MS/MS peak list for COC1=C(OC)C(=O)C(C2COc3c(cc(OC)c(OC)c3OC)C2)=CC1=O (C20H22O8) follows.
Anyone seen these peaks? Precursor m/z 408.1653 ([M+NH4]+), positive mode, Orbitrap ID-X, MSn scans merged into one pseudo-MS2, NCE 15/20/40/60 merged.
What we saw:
65.039,8%[C5H5+] 78.046,17%[C6H6+] 79.054,8%[C6H7+] 83.049,23%[C5H7O+] 107.049,7%[C7H7O+] 109.101,6% 111.044,17%[C6H7O2+] 135.044,10%[C8H7O2+]
136.052,22%[C8H8O2+] 139.039,8%[C7H7O3+] 154.063,20%[C8H10O3+] 163.039,6%[C9H7O3+] 167.034,7%[C8H7O4+] 169.086,14%[C9H13O3+] 182.058,12%[C9H10O4+] 183.066,8%[C9H11O4+]
195.066,11%[C10H11O4+] 197.081,100%[C10H13O4+] 359.113,13%[C19H19O7+] 391.140,11%[C20H23O8+]
